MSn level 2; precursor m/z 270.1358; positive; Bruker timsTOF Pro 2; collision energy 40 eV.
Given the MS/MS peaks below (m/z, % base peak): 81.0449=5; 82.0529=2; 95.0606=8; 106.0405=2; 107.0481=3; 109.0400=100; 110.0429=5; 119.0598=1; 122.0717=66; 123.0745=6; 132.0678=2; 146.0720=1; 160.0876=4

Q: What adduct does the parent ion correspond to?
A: [M+H]+
Q: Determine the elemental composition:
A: C14H15N5O
Q: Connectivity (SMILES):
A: c1(C(=O)N(C)c2nc3ccccc3n2C)ccnn1C
